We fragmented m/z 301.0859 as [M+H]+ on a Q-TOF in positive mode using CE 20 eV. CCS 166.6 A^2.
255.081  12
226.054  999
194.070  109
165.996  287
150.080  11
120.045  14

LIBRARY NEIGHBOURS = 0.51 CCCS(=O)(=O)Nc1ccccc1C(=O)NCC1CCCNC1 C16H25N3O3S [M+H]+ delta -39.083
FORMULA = C12H16N2O5S
SMILES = CCCS(=O)(=O)Nc1ccccc1C(=O)NCC(=O)O
